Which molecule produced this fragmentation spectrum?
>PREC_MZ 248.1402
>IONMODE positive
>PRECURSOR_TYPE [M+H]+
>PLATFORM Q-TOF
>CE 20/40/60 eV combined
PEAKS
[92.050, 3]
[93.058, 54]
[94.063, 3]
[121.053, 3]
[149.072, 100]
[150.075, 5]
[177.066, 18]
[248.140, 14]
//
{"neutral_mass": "247.1321", "precursor_ion": "C13H18N3O2+", "fragments": "177.066 C9H9N2O2+, 149.072 C8H9N2O+, 121.053 C7H7NO+, 93.058 C6H7N+, 92.050 C6H6N+", "neutral_losses": "C4H9N (pyrrolidine) to 177.066", "formula": "C13H17N3O2", "rdbe": "7", "groups": "amide; pyridine; pyrrolidine", "smiles": "Cc1cc(C(=O)NCC(=O)N2CCCC2)ccn1"}
